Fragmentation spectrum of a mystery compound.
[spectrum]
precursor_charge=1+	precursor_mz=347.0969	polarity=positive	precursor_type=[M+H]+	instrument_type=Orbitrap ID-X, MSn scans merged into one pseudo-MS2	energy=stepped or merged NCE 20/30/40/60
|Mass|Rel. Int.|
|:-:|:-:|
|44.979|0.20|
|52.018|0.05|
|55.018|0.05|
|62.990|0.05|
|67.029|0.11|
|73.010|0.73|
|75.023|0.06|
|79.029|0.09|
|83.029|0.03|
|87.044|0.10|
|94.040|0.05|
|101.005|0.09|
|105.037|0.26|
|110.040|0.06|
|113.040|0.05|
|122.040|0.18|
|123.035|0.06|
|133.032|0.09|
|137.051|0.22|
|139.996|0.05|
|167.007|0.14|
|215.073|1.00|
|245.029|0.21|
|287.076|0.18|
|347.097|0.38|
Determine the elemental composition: C16H15FN4O2S
SMILES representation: CCC(Sc1ccc2nnc(-c3cccc(F)c3)n2n1)C(=O)OC
